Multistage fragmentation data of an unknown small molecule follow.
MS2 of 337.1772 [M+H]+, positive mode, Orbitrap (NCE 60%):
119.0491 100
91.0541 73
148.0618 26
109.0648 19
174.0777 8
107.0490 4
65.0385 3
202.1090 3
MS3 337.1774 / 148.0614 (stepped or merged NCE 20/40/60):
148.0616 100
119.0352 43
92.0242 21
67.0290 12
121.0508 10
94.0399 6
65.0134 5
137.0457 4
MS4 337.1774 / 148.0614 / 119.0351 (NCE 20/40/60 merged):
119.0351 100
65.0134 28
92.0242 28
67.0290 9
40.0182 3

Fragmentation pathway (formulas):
C18H21N6O+, minus C12H15NO gives C6H6N5+, minus CH3N gives C5H3N4+
1. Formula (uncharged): C18H20N6O
2. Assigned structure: Cc1ccccc1C(=O)NC1CCN(c2ncnc3nc[nH]c23)CC1
